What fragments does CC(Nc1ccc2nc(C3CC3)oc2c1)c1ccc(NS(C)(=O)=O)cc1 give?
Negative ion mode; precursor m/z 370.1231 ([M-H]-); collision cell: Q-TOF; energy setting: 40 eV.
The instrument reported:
# large [>30%]
173.0717 [C10H9N2O-], 196.0431 [C9H10NO2S-]
# medium [5-30%]
76.9696 [CHO2S-], 117.0591 [C8H7N-], 118.0663 [C8H8N-], 158.0489 [C9H6N2O-], 181.0200 [C8H7NO2S-]
# small [<5%]
78.9851 [CH3O2S-], 172.0650 [C10H8N2O-]
